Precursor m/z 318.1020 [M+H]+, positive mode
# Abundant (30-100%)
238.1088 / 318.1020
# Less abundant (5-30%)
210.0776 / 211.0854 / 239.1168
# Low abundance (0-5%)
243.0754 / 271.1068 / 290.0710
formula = C14H15N5O2S
precursor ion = C14H16N5O2S+
fragments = 290.0710 C12H12N5O2S+; 239.1168 C13H13N5+; 238.1088 C13H12N5+; 210.0776 C11H8N5+
groups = sulfone; aniline nitrogen; benzene ring; imidazole; pyrimidine
smiles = CCn1cnc2c(Nc3ccc(S(C)(=O)=O)cc3)ncnc21
instrument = Orbitrap ID-X
collision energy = NCE 20/45/60 merged
